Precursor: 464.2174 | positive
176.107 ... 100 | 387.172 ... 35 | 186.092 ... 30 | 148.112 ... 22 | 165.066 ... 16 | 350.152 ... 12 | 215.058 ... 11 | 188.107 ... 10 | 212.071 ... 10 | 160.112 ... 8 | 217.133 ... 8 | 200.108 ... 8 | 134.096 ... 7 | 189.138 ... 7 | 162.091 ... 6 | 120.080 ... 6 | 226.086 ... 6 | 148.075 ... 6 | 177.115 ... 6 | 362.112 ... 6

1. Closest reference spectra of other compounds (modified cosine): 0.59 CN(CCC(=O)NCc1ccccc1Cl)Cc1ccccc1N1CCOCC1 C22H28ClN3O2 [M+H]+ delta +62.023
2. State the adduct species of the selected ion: [M+H]+
3. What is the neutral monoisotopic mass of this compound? 463.2107
4. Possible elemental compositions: C26H29N3O5 (-1.3 ppm), C15H30F4N7O3P (+3.7 ppm), C23H30FN3O6 (-3.8 ppm); 89 CHNOPSFCl formulas within 5 ppm
5. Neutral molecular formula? C26H29N3O5
6. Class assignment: Benzopyrans / 1-benzopyrans
7. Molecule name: (-)-Notoamide U
8. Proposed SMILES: OC12CC34NC(=O)C5(CCCN5C3=O)CC4C(C)(C)C1=[N+]([O-])c1c2ccc2c1C=CC(C)(C)O2
9. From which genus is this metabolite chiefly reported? Aspergillus
10. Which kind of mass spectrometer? Orbitrap ID-X
11. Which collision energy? NCE 60%
